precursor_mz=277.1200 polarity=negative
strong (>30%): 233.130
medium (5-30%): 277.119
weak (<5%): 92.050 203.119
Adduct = [M-H]-
Formula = C14H18N2O4
Fragments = 233.130 C13H17N2O2-
Smiles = Cc1nc(C(=O)NC2CCOC2(C)C)ccc1C(=O)O
Name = 6-[(2,2-dimethyloxolan-3-yl)carbamoyl]-2-methylpyridine-3-carboxylic acid
Instrument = Bruker timsTOF Pro 2
Collision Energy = 20 eV
Ccs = 175.4
